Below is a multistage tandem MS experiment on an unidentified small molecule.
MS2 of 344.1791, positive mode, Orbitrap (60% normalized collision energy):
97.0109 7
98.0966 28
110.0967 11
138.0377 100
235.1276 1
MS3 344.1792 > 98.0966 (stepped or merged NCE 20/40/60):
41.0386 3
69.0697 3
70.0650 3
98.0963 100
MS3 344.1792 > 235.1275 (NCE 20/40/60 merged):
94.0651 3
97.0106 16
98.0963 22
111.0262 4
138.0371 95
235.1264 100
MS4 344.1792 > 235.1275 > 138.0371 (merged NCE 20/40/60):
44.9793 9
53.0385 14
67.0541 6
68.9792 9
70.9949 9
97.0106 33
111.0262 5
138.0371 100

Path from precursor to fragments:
C19H26N3OS+ -(C13H14N2OS)-> C6H12N+
C19H26N3OS+ -(C6H7NO)-> C13H19N2S+ -(C6H11N)-> C7H8NS+
Question: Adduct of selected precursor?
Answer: [M+H]+
Question: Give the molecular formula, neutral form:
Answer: C19H25N3OS
Question: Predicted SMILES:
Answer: N1(Cc2nc3c(s2)CCC3)CCC(COc2ncccc2C)CC1
Question: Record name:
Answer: 2-{[1-({4H,5H,6H-cyclopenta[d][1,3]thiazol-2-yl}methyl)piperidin-4-yl]methoxy}-3-methylpyridine
